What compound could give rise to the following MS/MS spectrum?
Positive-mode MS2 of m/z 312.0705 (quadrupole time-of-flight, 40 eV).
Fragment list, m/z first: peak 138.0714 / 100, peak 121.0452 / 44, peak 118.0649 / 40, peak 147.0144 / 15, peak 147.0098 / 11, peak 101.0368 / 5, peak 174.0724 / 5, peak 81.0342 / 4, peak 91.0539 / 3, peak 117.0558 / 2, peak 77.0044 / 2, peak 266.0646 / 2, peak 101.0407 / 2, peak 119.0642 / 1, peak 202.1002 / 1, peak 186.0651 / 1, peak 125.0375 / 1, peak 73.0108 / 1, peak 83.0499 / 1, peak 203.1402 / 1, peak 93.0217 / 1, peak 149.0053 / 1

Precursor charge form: [M+H-H2O]+. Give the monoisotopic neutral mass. 329.0733. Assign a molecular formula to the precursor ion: C14H15FNO4S+. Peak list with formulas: 174.0724 C11H9FN+; 138.0714 C8H9FN+; 121.0452 C8H6F+; 118.0649 C8H8N+; 101.0368 C8H5+; 91.0539 C7H7+. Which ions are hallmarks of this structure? 91.0539 = benzyl/tropylium. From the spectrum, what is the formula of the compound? C14H16FNO5S. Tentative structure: O=C(O)C(CNC(=O)C1CCCS1(=O)=O)c1ccc(F)cc1.
